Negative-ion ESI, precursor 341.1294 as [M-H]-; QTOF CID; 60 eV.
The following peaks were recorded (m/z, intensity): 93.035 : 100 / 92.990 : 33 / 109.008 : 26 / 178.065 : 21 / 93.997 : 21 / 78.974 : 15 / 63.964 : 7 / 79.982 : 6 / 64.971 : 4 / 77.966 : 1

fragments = 178.065 C5H12N3O2S-; 93.997 CH4NO2S-; 93.035 C6H5O-; 92.990 CH3NO2S-; 78.974 HNO2S-
formula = C14H22N4O4S
groups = sulfonamide, urea, benzene ring, piperazine
smiles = CNS(=O)(=O)N1CCN(C(=O)NCCOc2ccccc2)CC1
